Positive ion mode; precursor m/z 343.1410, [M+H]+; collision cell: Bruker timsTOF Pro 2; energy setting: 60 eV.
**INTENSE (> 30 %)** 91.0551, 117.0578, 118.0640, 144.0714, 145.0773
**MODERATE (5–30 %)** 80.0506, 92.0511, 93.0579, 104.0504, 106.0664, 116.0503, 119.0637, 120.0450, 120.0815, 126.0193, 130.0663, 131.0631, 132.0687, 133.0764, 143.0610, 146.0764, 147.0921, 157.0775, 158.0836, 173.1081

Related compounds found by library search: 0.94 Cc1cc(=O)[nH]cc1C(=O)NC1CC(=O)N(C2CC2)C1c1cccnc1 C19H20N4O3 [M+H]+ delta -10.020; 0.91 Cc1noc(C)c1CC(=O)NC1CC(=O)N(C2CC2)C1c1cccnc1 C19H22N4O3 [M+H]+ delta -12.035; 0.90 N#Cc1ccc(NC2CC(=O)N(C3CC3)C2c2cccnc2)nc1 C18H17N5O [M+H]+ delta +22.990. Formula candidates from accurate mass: C17H18N4O4 (+2.7 ppm), C15H26ClF2O2P (+3.0 ppm), C17H26O3S2 (+4.1 ppm), C12H24F2N4OS2 (-6.5 ppm), C14H24F2O5S (+7.2 ppm); 65 CHNOPSFCl formulas within 10 ppm. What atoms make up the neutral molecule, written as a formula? C17H18N4O4. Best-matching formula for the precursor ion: C17H19N4O4+. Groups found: amide; lactam; methoxy; pyridine. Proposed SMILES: COc1cc(C(=O)NC2CC(=O)N(C3CC3)C2c2cccnc2)on1.
